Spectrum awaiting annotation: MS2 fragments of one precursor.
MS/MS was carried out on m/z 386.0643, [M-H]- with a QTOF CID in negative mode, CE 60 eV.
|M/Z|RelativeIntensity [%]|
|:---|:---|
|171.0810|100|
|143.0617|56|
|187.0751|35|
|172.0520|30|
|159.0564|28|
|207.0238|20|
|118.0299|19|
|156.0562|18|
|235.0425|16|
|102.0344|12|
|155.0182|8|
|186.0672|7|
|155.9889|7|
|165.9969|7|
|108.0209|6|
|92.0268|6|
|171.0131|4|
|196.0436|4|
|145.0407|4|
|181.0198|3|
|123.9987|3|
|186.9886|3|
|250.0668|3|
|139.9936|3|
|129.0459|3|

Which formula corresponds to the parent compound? C18H17N3O3S2
Proposed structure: Cn1cc(NC(=O)c2ccccc2Sc2ccc(S(C)(=O)=O)cc2)cn1
